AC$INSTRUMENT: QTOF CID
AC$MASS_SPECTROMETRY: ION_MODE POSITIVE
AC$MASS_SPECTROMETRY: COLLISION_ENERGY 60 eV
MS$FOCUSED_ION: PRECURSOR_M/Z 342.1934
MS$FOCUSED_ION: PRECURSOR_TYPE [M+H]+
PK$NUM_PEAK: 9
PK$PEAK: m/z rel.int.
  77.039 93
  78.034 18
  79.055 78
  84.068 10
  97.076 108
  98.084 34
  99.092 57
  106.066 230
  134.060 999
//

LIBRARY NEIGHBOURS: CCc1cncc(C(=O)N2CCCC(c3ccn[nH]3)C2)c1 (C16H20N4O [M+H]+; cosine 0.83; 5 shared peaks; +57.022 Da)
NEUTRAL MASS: 341.1852
FORMULA: C18H23N5O2
FRAGMENTS: 134.060 C8H8NO+, 106.066 C7H8N+, 99.092 C5H11N2+, 97.076 C5H9N2+, 77.039 C6H5+
SMILES: Cc1cnccc1CC(=O)N1CCN(C)C(c2nc(C3CC3)no2)C1
